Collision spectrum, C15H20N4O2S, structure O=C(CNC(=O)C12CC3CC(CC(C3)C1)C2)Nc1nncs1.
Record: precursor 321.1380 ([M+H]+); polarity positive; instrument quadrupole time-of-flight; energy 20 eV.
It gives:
- +++ above 30% of base peak: 220.1339
- ++ 5-30%: 102.0123	135.1174	321.1382	163.1122
- + below 5%: 192.1381
